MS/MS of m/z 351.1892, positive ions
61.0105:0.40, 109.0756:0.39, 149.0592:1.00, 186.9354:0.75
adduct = [M+Na]+
formula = C16H28N2O5
smiles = CCCC(NC(=O)OC(C)(C)C)C(OC(C)=O)C(=O)NC1CC1
instrument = Orbitrap ID-X
collision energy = NCE 60
